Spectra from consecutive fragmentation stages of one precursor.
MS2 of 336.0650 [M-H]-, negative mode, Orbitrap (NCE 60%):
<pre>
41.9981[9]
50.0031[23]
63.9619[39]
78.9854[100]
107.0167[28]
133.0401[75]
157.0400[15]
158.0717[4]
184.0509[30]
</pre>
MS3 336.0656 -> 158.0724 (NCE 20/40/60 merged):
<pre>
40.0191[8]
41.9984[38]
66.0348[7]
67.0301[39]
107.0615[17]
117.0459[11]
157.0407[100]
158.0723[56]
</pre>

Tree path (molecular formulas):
C14H14N3O5S- -(C5H6O5S)-> C9H8N3-
Formula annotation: C14H15N3O5S. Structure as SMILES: CC(C(=O)Nc1cccc(-n2ccc(C(=O)O)n2)c1)S(C)(=O)=O.
